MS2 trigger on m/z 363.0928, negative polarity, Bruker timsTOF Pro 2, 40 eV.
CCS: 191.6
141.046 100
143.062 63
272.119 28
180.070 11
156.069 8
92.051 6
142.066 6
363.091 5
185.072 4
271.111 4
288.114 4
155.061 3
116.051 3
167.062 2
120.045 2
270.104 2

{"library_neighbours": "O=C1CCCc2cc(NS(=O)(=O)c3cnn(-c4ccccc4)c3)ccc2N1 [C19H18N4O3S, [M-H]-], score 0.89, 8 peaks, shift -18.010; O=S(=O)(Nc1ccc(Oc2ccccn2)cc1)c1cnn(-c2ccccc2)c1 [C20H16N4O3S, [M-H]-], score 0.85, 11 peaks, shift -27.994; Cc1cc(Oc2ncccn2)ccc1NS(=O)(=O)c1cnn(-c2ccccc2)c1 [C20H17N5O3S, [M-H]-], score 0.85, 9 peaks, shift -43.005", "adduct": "[M-H]-", "formula": "C19H16N4O2S", "fragments": "156.069 C10H8N2-; 143.062 C9H7N2-; 141.046 C9H5N2-", "smiles": "O=S(=O)(Nc1ccc(-c2ccc[nH]2)cc1)c1cnn(-c2ccccc2)c1"}
